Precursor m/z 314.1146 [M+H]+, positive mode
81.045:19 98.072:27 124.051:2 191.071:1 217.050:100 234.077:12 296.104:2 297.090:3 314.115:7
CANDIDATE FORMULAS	C16H15N3O4 (+3.4 ppm), C16H15F4NO (-5.3 ppm), C12H21ClFNO5 (-6.1 ppm), C9H17F6N3S (+8.3 ppm), C9H20FN5O2S2 (+9.8 ppm); 46 CHNOPSFCl formulas within 10 ppm
FORMULA	C16H15N3O4
FRAGMENTS	234.077 C12H12NO4+, 217.050 C12H9O4+, 98.072 C4H8N3+, 81.045 C4H5N2+
SMILES	COc1ccc2c(CC(=O)NCc3cc[nH]n3)cc(=O)oc2c1
INSTRUMENT	Bruker timsTOF Pro 2
COLLISION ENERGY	20 eV
CCS	171.8
